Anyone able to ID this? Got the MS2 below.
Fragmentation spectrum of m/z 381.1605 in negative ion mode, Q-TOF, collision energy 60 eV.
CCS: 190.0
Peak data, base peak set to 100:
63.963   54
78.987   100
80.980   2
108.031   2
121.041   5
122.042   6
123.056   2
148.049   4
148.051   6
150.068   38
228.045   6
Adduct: [M-H]-. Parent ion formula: C17H25N4O4S-. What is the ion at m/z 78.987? CH3O2S-. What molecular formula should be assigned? C17H26N4O4S. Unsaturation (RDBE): 7. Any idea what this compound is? 2-{7-methanesulfonyl-4-oxo-3H,4H,5H,6H,7H,8H-pyrido[3,4-d]pyrimidin-3-yl}-N-(2-methylcyclohexyl)acetamide. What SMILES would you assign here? CC1CCCCC1NC(=O)Cn1cnc2c(c1=O)CCN(S(C)(=O)=O)C2.
